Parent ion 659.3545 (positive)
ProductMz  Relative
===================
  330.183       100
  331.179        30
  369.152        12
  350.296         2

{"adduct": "[2M+H]+", "formula": "C18H23N3O3", "precursor_ion": "C36H47N6O6+", "fragments": "330.183 C18H24N3O3+", "instrument": "Bruker timsTOF Pro 2", "collision_energy": "20 eV", "ccs": "269.9"}
